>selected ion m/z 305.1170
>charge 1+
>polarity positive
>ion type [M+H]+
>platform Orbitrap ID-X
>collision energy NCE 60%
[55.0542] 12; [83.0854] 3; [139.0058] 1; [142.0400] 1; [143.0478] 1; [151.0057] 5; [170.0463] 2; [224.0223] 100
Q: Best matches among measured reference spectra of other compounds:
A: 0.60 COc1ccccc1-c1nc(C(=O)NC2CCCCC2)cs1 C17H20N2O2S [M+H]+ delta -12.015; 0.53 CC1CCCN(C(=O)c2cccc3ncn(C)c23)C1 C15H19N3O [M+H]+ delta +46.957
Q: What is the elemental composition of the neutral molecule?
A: C15H17ClN4O
Q: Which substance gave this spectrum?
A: 1-(4-chlorophenyl)-N-cyclohexyl-1H-1,2,4-triazole-3-carboxamide
Q: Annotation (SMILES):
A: O=C(NC1CCCCC1)c1ncn(-c2ccc(Cl)cc2)n1
